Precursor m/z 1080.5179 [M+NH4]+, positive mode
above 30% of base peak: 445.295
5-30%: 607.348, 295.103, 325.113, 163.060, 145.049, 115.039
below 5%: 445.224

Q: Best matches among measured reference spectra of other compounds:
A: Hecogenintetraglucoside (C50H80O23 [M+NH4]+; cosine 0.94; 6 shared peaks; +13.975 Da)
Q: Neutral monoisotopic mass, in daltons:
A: 1062.4883
Q: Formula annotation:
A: C50H78O24
Q: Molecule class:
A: Steroids and steroid derivatives / Steroidal glycosides
Q: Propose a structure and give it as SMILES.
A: OC1CC2(C)C3=CC(=O)C4(C)C(CC5OC6(CCC(C)CO6)C(C)C54)C3CCC2CC1OC1OC(CO)C(OC2OC(CO)C(O)C(OC3OCC(O)C(O)C3O)C2OC2OC(CO)C(O)C(O)C2O)C(O)C1O
Q: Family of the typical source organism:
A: Asparagaceae
Q: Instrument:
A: Orbitrap ID-X
Q: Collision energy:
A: NCE 20%
